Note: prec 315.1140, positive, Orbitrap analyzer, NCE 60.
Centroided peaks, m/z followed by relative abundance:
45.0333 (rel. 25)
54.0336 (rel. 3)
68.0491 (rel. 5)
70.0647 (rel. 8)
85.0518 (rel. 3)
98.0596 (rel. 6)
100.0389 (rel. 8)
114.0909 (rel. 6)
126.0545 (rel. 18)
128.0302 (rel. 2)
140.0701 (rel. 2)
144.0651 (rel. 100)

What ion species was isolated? [M+H]+
Neutral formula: C14H16F2N2O4
Structure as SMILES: O=C(CC(C(=O)O)N1CCOCC1)Nc1ccc(F)cc1F
